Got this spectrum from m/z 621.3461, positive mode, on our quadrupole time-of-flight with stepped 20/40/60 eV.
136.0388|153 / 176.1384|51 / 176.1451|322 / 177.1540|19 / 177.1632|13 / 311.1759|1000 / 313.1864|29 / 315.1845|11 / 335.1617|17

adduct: [2M+H]+
neutral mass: 310.1681
formula: C19H22N2O2
fragments: 311.1759 C19H23N2O2+; 176.1451 C12H18N+; 136.0388 C7H6NO2+
groups: amide, benzene ring, pyridine
smiles: Cc1cc(=O)c(C(=O)N2CCc3cc(C(C)(C)C)ccc32)c[nH]1
